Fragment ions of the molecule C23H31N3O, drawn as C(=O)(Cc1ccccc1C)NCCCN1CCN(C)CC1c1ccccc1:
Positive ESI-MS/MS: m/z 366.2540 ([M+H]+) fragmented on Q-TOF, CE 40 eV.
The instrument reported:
105.070 29
134.097 8
148.112 4
160.113 5
162.128 2
190.123 100
233.165 3
CCS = 190.8
